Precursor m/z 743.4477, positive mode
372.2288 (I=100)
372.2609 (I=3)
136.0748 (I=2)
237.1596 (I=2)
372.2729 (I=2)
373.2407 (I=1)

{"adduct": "[2M+H]+", "formula": "C21H29N3O3", "precursor_ion": "C42H59N6O6+", "fragments": "372.2288 C21H30N3O3+", "smiles": "COc1ccccc1N1CC(C(=O)NC2CCN(CC3CC3)CC2)CC1=O", "name": "N-[1-(cyclopropylmethyl)piperidin-4-yl]-1-(2-methoxyphenyl)-5-oxopyrrolidine-3-carboxamide", "instrument": "Bruker timsTOF Pro 2", "collision_energy": "40 eV", "ccs": "275.8"}
